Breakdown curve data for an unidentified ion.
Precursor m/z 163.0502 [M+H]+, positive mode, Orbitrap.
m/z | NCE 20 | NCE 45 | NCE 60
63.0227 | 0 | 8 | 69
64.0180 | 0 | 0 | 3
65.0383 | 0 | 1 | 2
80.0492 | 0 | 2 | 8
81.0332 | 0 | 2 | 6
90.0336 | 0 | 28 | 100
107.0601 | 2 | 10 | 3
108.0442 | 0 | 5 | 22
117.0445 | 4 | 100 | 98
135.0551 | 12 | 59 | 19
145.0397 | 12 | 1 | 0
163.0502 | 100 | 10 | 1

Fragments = 145.0397 C8H5N2O+; 135.0551 C7H7N2O+; 117.0445 C7H5N2+
Formula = C8H6N2O2
Smiles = O=C(O)c1cc2cccn2cn1
Name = Pyrrolo[1,2-c]pyrimidine-3-carboxylic acid
